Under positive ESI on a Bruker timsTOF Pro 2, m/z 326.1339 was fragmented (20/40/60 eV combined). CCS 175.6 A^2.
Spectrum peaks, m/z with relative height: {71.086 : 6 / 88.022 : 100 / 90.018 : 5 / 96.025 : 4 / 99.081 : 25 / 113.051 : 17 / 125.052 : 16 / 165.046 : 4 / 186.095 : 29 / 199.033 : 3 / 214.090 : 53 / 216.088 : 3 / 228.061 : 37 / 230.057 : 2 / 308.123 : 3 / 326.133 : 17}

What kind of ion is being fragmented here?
[M+H]+
What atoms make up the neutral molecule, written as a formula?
C15H20FN3O2S
Any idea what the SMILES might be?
CC(C)(C)CC(=O)N1CSCC1C(=O)Nc1ccc(F)cn1
